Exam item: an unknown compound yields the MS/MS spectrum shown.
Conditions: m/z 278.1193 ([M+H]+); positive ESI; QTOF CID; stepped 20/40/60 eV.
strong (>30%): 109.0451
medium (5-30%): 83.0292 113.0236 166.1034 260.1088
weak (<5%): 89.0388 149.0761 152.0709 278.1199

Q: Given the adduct [M+H]+, what is the neutral mass? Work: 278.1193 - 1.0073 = 277.1120 Da.
Exam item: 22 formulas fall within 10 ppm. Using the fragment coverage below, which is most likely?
C15H16FNO3 +2.2 ppm, 100%
C9H17FN5O2P +5.9 ppm, 100%
C8H13F2N7O2 +7.7 ppm, 100%
In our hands C15H16FNO3 and C8H13F2N7O2 covered the product ions equally; we went with C15H16FNO3 (+2.2 ppm, RDBE 8).
Assign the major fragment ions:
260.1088 C15H15FNO2+, loss of water (H2O)
166.1034 C10H13FN+, loss of C5H4O3
113.0236 C5H5O3+, loss of C10H12FN
109.0451 C7H6F+, loss of C8H11NO3; fluorobenzyl
Suggested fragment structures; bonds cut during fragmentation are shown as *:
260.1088 *C(=O)C1CC1C(=O)N(Cc1cccc(F)c1)C1CC1
166.1034 *N(Cc1cccc(F)c1)C1CC1
113.0236 *C(=O)C1CC1C(=O)O
109.0451 *Cc1cccc(F)c1
The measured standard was 2-{cyclopropyl[(3-fluorophenyl)methyl]carbamoyl}cyclopropane-1-carboxylic acid (C15H16FNO3), SMILES O=C(O)C1CC1C(=O)N(Cc1cccc(F)c1)C1CC1.
